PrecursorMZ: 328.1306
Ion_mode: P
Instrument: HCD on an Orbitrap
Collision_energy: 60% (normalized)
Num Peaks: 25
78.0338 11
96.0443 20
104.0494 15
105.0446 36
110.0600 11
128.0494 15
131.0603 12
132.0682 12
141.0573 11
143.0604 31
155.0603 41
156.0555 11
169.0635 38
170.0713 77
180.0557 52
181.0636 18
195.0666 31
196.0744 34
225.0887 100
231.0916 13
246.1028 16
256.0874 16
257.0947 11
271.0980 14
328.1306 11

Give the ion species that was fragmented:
[M+H]+
Computed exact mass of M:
327.1232
Elemental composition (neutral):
C18H13N7
Best-matching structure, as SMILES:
Nc1[nH]nc2nnc(-c3c(-c4ccccc4)nn4ccccc34)cc12
Chemical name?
5-(2-Phenyl-pyrazolo[1,5-a]pyridin-3-yl)-1H-pyrazolo[3,4-c]pyridazin-3-ylamine
